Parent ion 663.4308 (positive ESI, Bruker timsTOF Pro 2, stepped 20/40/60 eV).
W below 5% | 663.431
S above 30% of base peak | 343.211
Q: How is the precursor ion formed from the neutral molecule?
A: [2M+Na]+
Q: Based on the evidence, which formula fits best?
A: C17H28N4O2
Q: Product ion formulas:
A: 343.211 C17H28N4NaO2+
